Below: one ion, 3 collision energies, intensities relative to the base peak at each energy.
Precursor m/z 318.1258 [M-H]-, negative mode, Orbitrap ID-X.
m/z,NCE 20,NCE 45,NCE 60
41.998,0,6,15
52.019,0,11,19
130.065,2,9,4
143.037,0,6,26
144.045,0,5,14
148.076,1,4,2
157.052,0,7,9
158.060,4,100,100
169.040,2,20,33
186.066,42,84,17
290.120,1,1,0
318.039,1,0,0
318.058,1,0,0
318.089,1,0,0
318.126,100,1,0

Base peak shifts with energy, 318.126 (C19H16N3O2-) first, then 158.060 (C10H8NO-) at the top of the ramp.
Question: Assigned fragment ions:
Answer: 186.066 C10H8N3O-; 169.040 C10H5N2O-; 158.060 C10H8NO-; 144.045 C9H6NO-; 143.037 C9H5NO-; 52.019 C3H2N-; 41.998 CNO-
Question: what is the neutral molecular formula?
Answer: C19H17N3O2
Question: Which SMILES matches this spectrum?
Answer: O=C(CCc1ccccc1)NN=Cc1ccc2cccc(O)c2n1
Question: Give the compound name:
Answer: N'-((8-Hydroxy-2-quinolinyl)methylene)-3-phenylpropanohydrazide
